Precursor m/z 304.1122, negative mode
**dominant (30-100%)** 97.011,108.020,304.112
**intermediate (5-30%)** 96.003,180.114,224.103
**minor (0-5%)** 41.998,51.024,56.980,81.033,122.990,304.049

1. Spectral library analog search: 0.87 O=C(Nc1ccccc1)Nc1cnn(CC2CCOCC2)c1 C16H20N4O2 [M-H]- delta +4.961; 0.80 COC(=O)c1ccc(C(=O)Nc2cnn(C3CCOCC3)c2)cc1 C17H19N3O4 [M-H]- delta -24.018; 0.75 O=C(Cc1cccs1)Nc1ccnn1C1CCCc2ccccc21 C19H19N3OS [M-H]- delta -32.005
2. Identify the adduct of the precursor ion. [M-H]-
3. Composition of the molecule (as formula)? C15H19N3O2S
4. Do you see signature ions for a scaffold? 41.998 = cyanate
5. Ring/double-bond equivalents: 8
6. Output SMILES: c1ccsc1CC(=O)Nc1cnn(CC2CCOCC2)c1
7. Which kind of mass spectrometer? Orbitrap ID-X, MSn scans merged into one pseudo-MS2
8. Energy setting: stepped or merged NCE 20/30/40/60
